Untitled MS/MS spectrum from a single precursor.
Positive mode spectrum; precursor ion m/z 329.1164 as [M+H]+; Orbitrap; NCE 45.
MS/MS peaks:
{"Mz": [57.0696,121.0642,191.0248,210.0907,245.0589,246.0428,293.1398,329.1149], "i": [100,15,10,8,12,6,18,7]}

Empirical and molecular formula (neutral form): C17H17ClN4O. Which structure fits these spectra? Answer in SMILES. c1cccc(-n2nc3cc(Cl)c(NC(=O)C(C)(C)C)cc3n2)c1.
